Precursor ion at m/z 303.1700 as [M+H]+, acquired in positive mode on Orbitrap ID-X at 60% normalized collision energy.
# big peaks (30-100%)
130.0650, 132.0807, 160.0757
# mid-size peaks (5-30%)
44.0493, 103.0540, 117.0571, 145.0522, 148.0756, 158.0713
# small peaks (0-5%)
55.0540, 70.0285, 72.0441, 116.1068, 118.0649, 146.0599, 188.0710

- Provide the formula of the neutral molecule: C17H22N2O3
- Best-matching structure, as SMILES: COc1cccc2[nH]cc(CC(=O)N3CCOCC3(C)C)c12
